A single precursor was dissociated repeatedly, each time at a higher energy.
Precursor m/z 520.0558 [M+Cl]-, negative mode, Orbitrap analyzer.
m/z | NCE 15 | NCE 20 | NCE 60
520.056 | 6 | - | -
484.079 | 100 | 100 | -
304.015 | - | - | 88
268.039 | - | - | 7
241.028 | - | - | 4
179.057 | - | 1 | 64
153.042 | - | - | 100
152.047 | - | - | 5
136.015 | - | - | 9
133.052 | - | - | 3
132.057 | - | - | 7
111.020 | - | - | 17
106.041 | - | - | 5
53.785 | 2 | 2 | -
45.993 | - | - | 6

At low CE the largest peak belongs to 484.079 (C20H16Cl2N9O2-); by high CE, 153.042 (C5H5N4O2-) is largest.
fragments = 484.079 C20H16Cl2N9O2-; 304.015 C13H8Cl2N5-; 179.057 C7H7N4O2-; 153.042 C5H5N4O2-
formula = C20H17Cl2N9O2
smiles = Nc1nc(NCCNc2ncc(-n3ccnc3)c(-c3ccc(Cl)cc3Cl)n2)ccc1[N+](=O)[O-]
